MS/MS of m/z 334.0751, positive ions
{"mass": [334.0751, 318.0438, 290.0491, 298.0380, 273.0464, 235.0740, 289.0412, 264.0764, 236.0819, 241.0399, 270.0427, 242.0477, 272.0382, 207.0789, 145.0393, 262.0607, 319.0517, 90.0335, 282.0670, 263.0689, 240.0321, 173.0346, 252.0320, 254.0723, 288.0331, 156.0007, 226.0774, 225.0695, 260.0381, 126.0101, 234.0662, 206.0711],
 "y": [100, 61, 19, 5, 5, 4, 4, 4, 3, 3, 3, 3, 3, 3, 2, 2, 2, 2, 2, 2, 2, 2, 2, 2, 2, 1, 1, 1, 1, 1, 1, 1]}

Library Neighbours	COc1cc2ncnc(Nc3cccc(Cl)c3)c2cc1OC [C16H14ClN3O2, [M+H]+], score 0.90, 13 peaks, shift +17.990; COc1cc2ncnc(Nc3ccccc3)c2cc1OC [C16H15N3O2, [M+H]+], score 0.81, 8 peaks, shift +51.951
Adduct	[M+H]+
Formula	C16H13ClFN3O2
Groups	methoxy, aniline nitrogen, benzene ring, pyrimidine, aryl fluoride, aryl chloride
Smiles	n1cnc2cc(OC)c(OC)cc2c1Nc1ccc(Cl)cc1F
Instrument	Orbitrap ID-X, MSn scans merged into one pseudo-MS2
Collision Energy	NCE 20/40/60 merged
